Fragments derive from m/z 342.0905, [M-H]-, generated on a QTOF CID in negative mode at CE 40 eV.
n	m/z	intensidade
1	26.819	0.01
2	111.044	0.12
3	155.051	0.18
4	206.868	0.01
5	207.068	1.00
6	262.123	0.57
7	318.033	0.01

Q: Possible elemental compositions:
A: C19H18ClNO3 (+0.7 ppm), C11H22ClN3O5S (+2.6 ppm), C18H15F2N3S (+6.7 ppm); 82 CHNOPSFCl formulas within 10 ppm
Q: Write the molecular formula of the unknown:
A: C19H18ClNO3
Q: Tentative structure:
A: O=C(NC(CC1CC1)C(=O)O)c1cc(-c2ccccc2)ccc1Cl
